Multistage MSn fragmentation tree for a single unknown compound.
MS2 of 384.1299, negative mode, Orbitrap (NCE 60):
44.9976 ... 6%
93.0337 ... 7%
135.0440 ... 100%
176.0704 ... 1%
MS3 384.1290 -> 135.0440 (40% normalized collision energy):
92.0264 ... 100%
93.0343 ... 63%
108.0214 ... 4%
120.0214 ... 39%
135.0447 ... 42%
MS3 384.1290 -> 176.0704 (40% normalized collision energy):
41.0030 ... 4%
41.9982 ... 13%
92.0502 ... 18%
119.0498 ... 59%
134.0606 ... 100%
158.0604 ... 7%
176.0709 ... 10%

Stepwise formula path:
C17H22NO9- -(C7H12O7)-> C10H10NO2-
{"adduct": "[M+HCOO]-", "formula": "C16H21NO7", "smiles": "CC(=O)NC1C(Oc2ccc(C(C)=O)cc2)OC(CO)C(O)C1O"}
